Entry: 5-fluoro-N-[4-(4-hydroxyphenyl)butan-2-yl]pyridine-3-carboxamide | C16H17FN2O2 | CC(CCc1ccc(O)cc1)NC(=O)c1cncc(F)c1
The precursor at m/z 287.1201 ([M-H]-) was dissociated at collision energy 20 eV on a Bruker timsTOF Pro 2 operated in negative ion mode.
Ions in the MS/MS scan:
strong (>30%): 287.1210 190.0876 96.0259
medium (5-30%): 119.0507
CCS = 165.2
